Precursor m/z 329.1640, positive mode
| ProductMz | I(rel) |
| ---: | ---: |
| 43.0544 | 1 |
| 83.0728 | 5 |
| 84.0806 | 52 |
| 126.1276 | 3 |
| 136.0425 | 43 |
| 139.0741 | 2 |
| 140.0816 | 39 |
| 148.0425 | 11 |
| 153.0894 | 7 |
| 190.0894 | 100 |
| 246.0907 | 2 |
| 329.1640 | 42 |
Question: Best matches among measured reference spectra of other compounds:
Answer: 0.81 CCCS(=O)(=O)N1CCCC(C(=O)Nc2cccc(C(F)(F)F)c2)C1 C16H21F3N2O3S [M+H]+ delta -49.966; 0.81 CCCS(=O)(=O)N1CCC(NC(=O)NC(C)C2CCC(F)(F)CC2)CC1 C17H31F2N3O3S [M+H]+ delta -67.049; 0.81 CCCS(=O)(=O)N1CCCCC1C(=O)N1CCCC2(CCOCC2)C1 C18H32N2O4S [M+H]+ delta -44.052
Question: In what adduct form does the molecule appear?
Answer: [M+H]+
Question: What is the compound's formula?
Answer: C14H24N4O3S
Question: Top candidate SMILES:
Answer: CCCS(=O)(=O)N1CCCC(Oc2nccnc2N(C)C)C1
Question: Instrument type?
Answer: Orbitrap ID-X
Question: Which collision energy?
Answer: NCE 30
